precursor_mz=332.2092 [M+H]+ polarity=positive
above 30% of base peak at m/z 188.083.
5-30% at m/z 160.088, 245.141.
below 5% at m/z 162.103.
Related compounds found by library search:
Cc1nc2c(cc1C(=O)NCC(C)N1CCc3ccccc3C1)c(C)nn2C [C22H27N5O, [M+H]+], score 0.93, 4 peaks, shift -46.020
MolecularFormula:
C17H25N5O2
Q: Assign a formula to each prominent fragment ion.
245.141 C13H17N4O+, 188.083 C10H10N3O+, 160.088 C9H10N3+
In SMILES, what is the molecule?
Cc1nc2c(cc1C(=O)NCC(C)N1CCOCC1)c(C)nn2C
Instrument:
Bruker timsTOF Pro 2
Which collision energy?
40 eV
CCS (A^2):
183.7
